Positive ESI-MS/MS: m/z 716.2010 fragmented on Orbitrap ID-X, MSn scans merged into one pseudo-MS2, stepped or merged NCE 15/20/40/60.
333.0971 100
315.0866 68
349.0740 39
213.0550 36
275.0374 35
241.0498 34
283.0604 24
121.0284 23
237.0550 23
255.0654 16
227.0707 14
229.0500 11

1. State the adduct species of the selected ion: [M+NH4]+
2. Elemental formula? C34H34O14S
3. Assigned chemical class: Naphthopyrans / Naphthopyranones
4. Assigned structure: COC(=O)CC1CC2(SC34CC(CC(=O)OC)OC(C)C3(O)C(=O)c3c(O)cccc3C4=O)C(=O)c3cccc(O)c3C(=O)C2(O)C(C)O1
5. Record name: (-)-BE-52440A
